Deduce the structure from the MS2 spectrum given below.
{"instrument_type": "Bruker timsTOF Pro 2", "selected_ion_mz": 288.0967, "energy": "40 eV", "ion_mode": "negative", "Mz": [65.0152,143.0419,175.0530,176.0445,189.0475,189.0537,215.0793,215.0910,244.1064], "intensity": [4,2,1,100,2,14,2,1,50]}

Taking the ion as [M-H]-, the neutral mass is 288.0967 + 1.0073 = 289.1040 Da.
Accurate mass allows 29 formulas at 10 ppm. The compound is C12H14F3N3O2 (+0.6 ppm, 6 rings plus double bonds).
Fragment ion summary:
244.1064 C11H13F3N3-, loss of carbon dioxide (CO2)
176.0445 C6H5F3N3-, loss of C6H8O2
Record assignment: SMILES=Cc1nc(N2CCCC(C(=O)O)C2)cc(C(F)(F)F)n1; formula=C12H14F3N3O2
